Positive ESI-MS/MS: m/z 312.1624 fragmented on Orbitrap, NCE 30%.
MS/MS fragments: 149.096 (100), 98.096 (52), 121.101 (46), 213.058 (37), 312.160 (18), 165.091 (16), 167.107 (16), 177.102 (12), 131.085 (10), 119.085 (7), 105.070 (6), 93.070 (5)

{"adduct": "[M+H]+", "neutral_mass": "311.1555", "fragments": "149.096 C10H13O+, 121.101 C9H13+, 98.096 C6H12N+", "formula": "C16H25NO3S", "name": "1-(4-methoxy-2,3,5-trimethylbenzenesulfonyl)azepane", "smiles": "O(C)c1c(C)cc(S(=O)(=O)N2CCCCCC2)c(C)c1C"}
